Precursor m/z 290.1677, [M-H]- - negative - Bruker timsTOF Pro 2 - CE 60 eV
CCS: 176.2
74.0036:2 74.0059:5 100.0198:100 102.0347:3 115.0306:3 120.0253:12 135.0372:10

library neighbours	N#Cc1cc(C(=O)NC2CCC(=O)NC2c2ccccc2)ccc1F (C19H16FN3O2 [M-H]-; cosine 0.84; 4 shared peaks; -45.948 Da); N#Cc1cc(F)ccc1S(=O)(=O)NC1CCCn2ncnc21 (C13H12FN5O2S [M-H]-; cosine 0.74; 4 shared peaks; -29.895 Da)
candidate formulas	C16H22FN3O (+1.0 ppm), C14H27FNO2P (-4.7 ppm), C15H27ClFNO (-5.3 ppm), C11H22F5N3 (+5.5 ppm), C11H25N5O2S (+7.1 ppm); 10 CHNOPSFCl formulas within 10 ppm
formula	C16H22FN3O
smiles	C(Nc1ccc(C#N)cc1F)C(O)CN1CCC(C)CC1
